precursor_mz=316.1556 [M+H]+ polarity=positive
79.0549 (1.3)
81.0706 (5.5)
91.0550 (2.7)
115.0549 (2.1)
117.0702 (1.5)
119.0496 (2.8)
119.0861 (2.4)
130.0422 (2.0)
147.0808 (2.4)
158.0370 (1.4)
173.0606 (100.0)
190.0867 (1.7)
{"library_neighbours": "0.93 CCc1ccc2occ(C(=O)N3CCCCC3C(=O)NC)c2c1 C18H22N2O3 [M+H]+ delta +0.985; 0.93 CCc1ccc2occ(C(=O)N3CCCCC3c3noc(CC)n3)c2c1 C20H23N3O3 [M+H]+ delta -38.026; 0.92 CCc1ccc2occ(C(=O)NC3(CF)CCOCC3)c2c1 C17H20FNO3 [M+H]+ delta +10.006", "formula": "C18H21NO4", "diagnostic_ions": "91.0550 = benzyl/tropylium", "smiles": "C1CC(C(=O)O)CCC1NC(=O)c1coc2ccc(CC)cc12", "instrument": "Bruker timsTOF Pro 2", "collision_energy": "40 eV", "ccs": "178.3"}
